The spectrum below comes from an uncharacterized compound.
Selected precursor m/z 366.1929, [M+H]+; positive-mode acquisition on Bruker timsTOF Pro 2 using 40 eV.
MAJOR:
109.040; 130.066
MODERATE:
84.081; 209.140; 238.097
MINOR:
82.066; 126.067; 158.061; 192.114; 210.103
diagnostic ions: 130.066 = indolylmethyl (quinolinium); 84.081 = tetrahydropyridinium (piperidine type)
formula: C20H23N5O2
groups: amide, benzene ring, indole, piperidine, pyrazole
smiles: c1nn(C)cc1C(=O)NC1CCN(C(=O)Cc2c[nH]c3ccccc23)CC1
